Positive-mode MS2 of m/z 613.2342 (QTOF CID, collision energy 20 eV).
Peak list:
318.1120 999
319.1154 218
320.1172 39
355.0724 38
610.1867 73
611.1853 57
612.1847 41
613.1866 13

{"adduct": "[2M+Na]+", "neutral_mass": "295.1220", "formula": "C15H18FNO4"}
